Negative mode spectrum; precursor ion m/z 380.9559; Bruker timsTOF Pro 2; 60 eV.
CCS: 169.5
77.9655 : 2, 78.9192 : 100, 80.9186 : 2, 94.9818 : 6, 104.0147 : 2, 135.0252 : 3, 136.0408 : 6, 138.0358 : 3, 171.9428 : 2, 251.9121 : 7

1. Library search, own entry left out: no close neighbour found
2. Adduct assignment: [M-H]-
3. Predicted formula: C11H12BrFN2O5S
4. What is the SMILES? COC(=O)CCNS(=O)(=O)c1cc(C(N)=O)c(F)cc1Br
